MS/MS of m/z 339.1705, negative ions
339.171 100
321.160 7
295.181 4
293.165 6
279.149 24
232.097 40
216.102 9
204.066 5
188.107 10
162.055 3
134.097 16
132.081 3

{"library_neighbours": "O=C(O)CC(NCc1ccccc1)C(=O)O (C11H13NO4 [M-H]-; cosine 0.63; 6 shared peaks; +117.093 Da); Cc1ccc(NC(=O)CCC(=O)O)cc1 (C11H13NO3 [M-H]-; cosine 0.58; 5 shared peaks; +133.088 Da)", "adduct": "[M-H]-", "neutral_mass": "340.1787", "formula": "C20H24N2O3", "fragments": "279.149 C18H19N2O-; 232.097 C13H14NO3-; 216.102 C13H14NO2-; 188.107 C12H14NO-; 134.097 C9H12N-", "smiles": "CCc1cccc(C)c1NC(=O)CC(NCc1ccccc1)C(=O)O", "name": "2-(benzylamino)-4-((2-ethyl-6-methylphenyl)amino)-4-oxobutanoic acid", "instrument": "Orbitrap ID-X", "collision_energy": "20% (normalized)"}
